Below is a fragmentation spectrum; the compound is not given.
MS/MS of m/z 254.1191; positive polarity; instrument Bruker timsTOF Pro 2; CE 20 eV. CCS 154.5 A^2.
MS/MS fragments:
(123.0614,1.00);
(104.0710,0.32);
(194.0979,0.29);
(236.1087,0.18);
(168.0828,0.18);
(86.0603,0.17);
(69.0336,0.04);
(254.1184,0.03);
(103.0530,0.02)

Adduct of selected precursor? [M+H]+
Determine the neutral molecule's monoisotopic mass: 253.1114
What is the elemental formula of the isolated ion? C13H17FNO3+
Assignment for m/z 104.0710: C4H10NO2+
Losses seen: C2H4O2 (acetic acid) to 194.0979
Anyone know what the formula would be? C13H16FNO3
Deduced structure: C(=O)(NC(C)CC(=O)O)C(C)c1cccc(F)c1
